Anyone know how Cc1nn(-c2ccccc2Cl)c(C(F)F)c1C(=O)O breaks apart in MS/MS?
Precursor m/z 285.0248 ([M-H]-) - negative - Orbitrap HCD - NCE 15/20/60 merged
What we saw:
- tall: 50.0032,241.0342 [C11H8ClF2N2-],285.0241 [C12H8ClF2N2O2-]
- medium: 131.0422 [C5H5F2N2-],180.0016,221.0280 [C11H7ClFN2-]
- short: 126.9951
